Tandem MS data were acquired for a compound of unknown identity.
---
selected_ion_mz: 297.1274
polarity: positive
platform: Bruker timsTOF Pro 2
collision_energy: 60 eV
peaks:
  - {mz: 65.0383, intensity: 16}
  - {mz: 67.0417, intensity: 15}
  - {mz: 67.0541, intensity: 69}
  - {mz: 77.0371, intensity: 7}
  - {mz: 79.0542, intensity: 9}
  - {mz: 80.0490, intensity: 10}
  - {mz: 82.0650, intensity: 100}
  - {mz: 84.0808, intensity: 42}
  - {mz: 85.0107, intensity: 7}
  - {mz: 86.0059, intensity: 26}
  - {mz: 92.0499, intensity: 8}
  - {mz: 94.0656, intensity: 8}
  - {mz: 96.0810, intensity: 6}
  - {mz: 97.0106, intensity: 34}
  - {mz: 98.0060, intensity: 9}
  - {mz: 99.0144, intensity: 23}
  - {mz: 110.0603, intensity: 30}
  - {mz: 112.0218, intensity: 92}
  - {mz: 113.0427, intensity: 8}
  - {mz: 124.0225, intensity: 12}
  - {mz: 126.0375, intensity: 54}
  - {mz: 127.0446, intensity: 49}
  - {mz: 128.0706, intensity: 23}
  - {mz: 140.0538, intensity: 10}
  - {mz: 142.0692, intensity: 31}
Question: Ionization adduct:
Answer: [M+H]+
Question: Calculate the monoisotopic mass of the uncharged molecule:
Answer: 296.1195
Question: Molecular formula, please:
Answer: C14H20N2O3S
Question: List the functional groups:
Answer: carboxylic acid; amide; piperidine; thiazole
Question: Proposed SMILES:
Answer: CC(C)(C)c1ncsc1C(=O)N1CCC(C(=O)O)CC1
